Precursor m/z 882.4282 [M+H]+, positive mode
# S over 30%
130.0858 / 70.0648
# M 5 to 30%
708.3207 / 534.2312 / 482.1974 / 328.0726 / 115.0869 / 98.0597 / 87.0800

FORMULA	C49H55N9O7
FRAGMENTS	130.0858 C6H12NO2+, 70.0648 C4H8N+
DIAGNOSTIC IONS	70.0648 = pyrrolinium (proline/pyrrolidine immonium)
RDBE	27
GROUPS	amide, methoxy, carbamate, benzene ring, indole, pyrrolidine, imidazole
SMILES	COC(=O)NC(C(=O)N1CCCC1c1ncc(-c2ccc3c(c2)OC(c2ccccc2)n2c-3cc3cc(-c4cnc(C5CCCN5C(=O)C(NC(=O)OC)C(C)C)[nH]4)ccc32)[nH]1)C(C)C
NAME	Elbasvir
INSTRUMENT	Orbitrap ID-X
COLLISION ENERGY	NCE 20/45/60 merged
